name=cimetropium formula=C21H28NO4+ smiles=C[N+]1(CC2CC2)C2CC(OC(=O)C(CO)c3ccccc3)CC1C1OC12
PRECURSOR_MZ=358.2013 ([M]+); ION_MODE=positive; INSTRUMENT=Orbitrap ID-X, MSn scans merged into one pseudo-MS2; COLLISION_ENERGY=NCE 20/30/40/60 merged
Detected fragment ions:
30-100%	51.023 [C4H3+], 77.038 [C6H5+], 95.049 [C6H7O+], 97.052 [C5H7NO+], 103.054 [C8H7+], 122.096 [C8H12N+], 138.091 [C8H12NO+], 156.102 [C8H14NO2+], 210.149 [C12H20NO2+], 358.201 [C21H28NO4+]
5-30%	55.054 [C4H7+], 79.054 [C6H7+]
